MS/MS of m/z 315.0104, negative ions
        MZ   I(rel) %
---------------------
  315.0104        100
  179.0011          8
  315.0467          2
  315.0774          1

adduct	[M-H]-
neutral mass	316.0186
formula	C14H9ClN4OS
precursor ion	C14H8ClN4OS-
smiles	O=C(Nc1nnc(-c2cccnc2)s1)c1ccc(Cl)cc1
instrument	Orbitrap ID-X
collision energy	20% (normalized)
